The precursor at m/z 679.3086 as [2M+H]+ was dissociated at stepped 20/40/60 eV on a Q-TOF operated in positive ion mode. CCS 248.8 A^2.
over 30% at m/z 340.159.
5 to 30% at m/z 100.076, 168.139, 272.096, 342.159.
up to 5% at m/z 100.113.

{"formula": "C17H25NO4S", "precursor_ion": "C34H51N2O8S2+", "fragments": "340.159 C17H26NO4S+; 272.096 C12H18NO4S+; 168.139 C10H18NO+; 100.113 C6H14N+; 100.076 C5H10NO+", "name": "N-cyclopentyl-4-(4-methanesulfonylphenoxy)-N-methylbutanamide", "smiles": "CN(C(=O)CCCOc1ccc(S(C)(=O)=O)cc1)C1CCCC1"}
